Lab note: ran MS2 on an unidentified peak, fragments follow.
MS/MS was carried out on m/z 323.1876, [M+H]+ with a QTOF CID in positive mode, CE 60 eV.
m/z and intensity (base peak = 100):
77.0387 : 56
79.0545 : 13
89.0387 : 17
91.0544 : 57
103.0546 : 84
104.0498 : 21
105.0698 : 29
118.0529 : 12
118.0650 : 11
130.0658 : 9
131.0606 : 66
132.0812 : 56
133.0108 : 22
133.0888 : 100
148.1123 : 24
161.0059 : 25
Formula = C19H22N4O
Smiles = CN(C)CC(NC(=O)Cn1ncc2ccccc21)c1ccccc1
